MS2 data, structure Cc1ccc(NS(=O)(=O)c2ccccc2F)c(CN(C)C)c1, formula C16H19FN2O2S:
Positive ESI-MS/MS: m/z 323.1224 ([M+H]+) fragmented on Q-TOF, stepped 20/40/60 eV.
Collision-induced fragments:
MZ;Relative intensity;Annotation
149.1077;23;C9H13N2+
164.1310;16;C10H16N2+
179.0731;11;
193.0889;12;
194.0966;91;
198.0718;100;
214.1034;96;
323.1229;61;C16H20FN2O2S+
Collision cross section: 167.5
